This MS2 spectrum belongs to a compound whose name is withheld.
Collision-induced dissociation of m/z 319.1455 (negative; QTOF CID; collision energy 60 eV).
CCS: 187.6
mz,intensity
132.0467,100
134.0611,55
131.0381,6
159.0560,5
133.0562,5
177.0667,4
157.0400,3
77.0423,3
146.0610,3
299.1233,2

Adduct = [M-H]-
Formula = C20H20N2O2
Smiles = O=C(c1cc2c([nH]c1=O)CCC2)N1CC=C(c2ccccc2)CC1
